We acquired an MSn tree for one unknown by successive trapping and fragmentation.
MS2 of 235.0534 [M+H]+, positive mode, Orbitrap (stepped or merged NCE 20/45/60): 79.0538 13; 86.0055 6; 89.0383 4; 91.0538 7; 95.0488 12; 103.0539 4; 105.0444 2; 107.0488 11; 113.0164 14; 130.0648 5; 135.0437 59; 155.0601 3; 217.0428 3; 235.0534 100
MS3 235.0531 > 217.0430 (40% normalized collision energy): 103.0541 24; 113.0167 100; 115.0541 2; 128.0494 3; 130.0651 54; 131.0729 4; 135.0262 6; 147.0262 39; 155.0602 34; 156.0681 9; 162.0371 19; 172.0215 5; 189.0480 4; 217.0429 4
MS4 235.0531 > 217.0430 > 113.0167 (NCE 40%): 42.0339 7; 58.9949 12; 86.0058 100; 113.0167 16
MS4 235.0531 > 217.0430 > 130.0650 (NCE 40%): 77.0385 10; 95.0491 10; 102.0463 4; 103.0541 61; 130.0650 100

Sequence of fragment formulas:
C11H11N2O2S+ -(H2O)-> C11H9N2OS+ -(C7H4O)-> C4H5N2S+
{"formula": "C11H10N2O2S", "smiles": "Nc1ncc(Cc2cccc(C(=O)O)c2)s1"}
